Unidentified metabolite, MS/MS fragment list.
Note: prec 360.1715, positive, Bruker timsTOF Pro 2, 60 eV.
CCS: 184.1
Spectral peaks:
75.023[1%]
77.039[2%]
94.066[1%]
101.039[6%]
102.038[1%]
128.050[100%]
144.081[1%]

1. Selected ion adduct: [M+H]+
2. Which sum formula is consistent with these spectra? C22H21N3O2
3. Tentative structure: O=C(Nc1ccccc1)C1CCN(C(=O)c2ccc3ccccc3n2)CC1
